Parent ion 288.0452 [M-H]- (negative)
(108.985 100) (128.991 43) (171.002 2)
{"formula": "C12H13ClFNO4", "fragments": "128.991 C6H3ClF-, 108.985 C6H2Cl-", "smiles": "COCC(C)(NC(=O)c1ccc(Cl)c(F)c1)C(=O)O", "instrument": "Bruker timsTOF Pro 2", "collision_energy": "60 eV"}
